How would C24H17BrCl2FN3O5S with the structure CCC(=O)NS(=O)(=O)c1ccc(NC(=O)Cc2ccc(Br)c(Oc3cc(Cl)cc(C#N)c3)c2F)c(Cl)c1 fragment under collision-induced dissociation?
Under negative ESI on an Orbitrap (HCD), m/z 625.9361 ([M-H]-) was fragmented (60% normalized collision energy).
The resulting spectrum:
- Dominant: 78.9183 [Br-]
- Intermediate: 151.9901 / 258.0116 / 167.9849
- Minor: 72.0448 [C3H6NO-]
